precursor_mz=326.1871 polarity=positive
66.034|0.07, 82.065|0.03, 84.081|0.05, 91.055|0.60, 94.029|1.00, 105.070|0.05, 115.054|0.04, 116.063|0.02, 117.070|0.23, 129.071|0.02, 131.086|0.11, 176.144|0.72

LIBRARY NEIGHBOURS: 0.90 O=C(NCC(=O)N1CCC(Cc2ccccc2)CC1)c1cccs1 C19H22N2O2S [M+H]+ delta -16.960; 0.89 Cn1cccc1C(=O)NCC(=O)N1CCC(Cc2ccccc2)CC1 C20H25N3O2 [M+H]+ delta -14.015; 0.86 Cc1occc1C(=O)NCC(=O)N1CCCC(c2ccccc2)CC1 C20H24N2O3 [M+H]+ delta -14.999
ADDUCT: [M+H]+
FORMULA: C19H23N3O2
SMILES: O=C(NCC(=O)N1CCC(Cc2ccccc2)CC1)c1ccc[nH]1
INSTRUMENT: Bruker timsTOF Pro 2
COLLISION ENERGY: 60 eV
CCS: 185.8
